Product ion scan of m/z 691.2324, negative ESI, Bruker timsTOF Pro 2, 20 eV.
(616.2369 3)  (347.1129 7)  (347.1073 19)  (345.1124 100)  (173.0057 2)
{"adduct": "[2M-H]-", "formula": "C17H19ClN4O2"}
